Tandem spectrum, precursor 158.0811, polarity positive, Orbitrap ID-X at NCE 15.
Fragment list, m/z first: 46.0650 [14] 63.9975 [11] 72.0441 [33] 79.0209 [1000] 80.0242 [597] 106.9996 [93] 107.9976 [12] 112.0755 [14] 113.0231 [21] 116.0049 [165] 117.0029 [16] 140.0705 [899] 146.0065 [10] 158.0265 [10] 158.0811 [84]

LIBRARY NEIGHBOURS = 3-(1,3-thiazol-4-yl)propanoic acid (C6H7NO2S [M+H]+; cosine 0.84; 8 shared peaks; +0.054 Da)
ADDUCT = [M+H]+
NEUTRAL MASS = 157.0739
FORMULA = C7H11NO3
PRECURSOR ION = C7H12NO3+
SMILES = C1(C(=O)N(C)C)CC1C(=O)O
